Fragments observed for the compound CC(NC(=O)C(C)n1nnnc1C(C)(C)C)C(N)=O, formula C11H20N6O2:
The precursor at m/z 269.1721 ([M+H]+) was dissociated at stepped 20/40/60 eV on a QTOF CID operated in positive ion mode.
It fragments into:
{"mz_array": [70.0657, 98.0606, 112.0875, 125.1078, 140.0822, 143.0819, 168.0774, 168.1499, 196.1450, 224.1502, 252.1457, 269.1729], "intensity_array": [0.11, 0.39, 0.21, 0.26, 0.51, 0.61, 0.13, 0.62, 0.14, 1.00, 0.21, 0.11], "assignment": ["C4H8N+", "C5H8NO+", "", "", "", "C6H11N2O2+", "", "", "", "C10H18N5O+", "C11H18N5O2+", "C11H21N6O2+"]}
CCS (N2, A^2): 162.0
